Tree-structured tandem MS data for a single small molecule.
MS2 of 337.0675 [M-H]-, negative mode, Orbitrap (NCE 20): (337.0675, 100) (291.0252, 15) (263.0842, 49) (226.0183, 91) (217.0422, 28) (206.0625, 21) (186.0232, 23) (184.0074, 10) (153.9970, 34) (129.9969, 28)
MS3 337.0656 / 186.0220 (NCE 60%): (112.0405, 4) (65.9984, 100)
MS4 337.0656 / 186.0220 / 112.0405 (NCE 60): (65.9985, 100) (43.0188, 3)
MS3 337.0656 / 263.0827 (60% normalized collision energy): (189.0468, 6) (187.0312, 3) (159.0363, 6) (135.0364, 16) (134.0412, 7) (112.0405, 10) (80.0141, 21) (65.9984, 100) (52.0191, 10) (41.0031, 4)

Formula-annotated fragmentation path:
C15H14FN2O4S-, minus C8H6FNO gives C7H8NO3S-, minus C2H2OS gives C5H6NO2-
C15H14FN2O4S-, minus C2H2OS gives C13H12FN2O3-
Molecular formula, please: C15H15FN2O4S
Best-matching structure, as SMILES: CCOC(=O)C=C1SCC(=O)N1CC(=O)Nc1cccc(F)c1
